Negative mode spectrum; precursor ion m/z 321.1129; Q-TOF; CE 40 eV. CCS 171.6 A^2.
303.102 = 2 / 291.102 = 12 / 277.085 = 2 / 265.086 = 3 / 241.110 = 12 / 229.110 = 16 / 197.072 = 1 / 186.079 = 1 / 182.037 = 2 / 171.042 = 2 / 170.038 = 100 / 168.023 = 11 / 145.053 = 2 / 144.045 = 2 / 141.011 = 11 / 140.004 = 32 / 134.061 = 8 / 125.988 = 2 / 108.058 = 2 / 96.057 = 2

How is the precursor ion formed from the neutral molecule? [M-H]-. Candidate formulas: C15H19ClN4O2 (+1.6 ppm), C13H15FN6O3 (+3.8 ppm), C14H23ClO6 (+5.8 ppm), C10H16F6N4O (-8.2 ppm), C11H15ClN10 (+10.0 ppm); 59 CHNOPSFCl formulas within 10 ppm. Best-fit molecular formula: C15H19ClN4O2. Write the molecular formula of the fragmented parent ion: C15H18ClN4O2-. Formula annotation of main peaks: 241.110 C13H13N4O-, 229.110 C12H13N4O-, 170.038 C8H9ClNO-. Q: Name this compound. 4-chloro-3-{[methyl({5H,6H,8H,9H-[1,2,4]triazolo[4,3-d][1,4]oxazepin-3-yl}methyl)amino]methyl}phenol. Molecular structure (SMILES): c1c(O)ccc(Cl)c1CN(C)Cc1nnc2n1CCOCC2.
